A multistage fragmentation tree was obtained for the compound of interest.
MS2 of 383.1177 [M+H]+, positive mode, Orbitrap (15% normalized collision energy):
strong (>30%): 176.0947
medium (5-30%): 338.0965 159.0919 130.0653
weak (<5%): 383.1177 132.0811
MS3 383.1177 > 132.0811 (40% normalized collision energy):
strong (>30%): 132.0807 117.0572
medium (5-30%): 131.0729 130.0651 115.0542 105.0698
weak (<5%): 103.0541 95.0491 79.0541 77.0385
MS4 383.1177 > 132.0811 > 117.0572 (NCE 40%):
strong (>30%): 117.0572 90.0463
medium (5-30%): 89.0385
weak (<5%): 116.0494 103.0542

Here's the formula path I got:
C19H19N4O3S+ -(C10H9N3O3S)-> C9H10N+ -(CH3)-> C8H7N+
{"formula": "C19H18N4O3S", "smiles": "c12ccccc1C(C(N)=O)CCN2S(=O)(=O)c1cnn(-c2ccccc2)c1"}
